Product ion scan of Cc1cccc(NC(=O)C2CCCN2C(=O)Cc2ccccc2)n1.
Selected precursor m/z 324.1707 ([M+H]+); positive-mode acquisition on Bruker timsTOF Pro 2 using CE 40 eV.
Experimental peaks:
mass:227.118 | rel:21; mass:216.103 | rel:279 | ann:C13H14NO2+; mass:209.108 | rel:182; mass:109.077 | rel:416 | ann:C6H9N2+; mass:92.049 | rel:54 | ann:C6H6N+; mass:91.055 | rel:745 | ann:C7H7+; mass:70.066 | rel:1000 | ann:C4H8N+
